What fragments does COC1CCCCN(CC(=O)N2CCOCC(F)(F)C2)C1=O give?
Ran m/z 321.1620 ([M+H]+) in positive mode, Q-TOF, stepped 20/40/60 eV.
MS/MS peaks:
184.097  1.00 "C9H14NO3+"; 128.108  0.70 "C7H14NO+"; 156.104  0.52 "C8H14NO2+"; 98.094  0.11 "C6H12N+"; 96.079  0.09 "C6H10N+"
